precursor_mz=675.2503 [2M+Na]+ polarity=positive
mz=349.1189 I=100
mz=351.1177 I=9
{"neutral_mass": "326.1300", "formula": "C15H22N2O4S", "rdbe": "6", "instrument": "Bruker timsTOF Pro 2", "collision_energy": "20/40/60 eV combined", "ccs": "268.2"}
